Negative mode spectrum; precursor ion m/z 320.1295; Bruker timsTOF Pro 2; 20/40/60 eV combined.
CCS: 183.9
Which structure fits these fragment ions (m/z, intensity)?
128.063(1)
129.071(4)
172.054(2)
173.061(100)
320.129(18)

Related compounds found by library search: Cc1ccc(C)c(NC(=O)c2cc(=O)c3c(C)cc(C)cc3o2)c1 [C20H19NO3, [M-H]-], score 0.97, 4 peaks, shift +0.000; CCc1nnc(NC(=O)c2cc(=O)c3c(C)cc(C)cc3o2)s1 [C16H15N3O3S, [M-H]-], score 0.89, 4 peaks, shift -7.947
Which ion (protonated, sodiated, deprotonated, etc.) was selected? [M-H]-
Neutral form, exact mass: 321.1365
Which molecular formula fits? C20H19NO3
Rings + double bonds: 12
Assigned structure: N(C(=O)c1cc(=O)c2cc(C)cc(C)c2o1)c1cc(C)ccc1C
